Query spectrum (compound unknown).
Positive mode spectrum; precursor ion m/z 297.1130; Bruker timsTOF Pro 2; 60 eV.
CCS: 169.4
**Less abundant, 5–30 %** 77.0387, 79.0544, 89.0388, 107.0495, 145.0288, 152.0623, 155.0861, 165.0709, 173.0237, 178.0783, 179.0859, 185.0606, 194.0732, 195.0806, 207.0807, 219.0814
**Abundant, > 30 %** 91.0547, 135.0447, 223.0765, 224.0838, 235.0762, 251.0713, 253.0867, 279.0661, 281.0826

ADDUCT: [M+H]+
NEUTRAL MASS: 296.1049
PRECURSOR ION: C18H17O4+
FRAGMENTS: 281.0826 C17H13O4+, 251.0713 C16H11O3+, 135.0447 C8H7O2+
DIAGNOSTIC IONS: 77.0387 = phenyl
FORMULA: C18H16O4
RDBE: 11
CLASS: Phenylpropanoids and polyketides / Flavonoids
GROUPS: methoxy, benzene ring
SMILES: COc1ccc(-c2cc(=O)c3cc(C)ccc3o2)cc1OC
